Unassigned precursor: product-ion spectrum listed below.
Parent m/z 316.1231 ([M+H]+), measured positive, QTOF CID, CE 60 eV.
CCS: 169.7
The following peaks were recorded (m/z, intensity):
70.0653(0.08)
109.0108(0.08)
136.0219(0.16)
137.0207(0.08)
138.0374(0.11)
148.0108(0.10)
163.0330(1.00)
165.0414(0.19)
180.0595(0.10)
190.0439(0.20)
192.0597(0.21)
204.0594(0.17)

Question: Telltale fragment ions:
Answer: 70.0653 = pyrrolinium (proline/pyrrolidine immonium)
Question: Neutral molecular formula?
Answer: C15H17N5OS
Question: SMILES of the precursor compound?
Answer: c1(C)sc2ncnc(N3CCCC3c3noc(C)n3)c2c1C
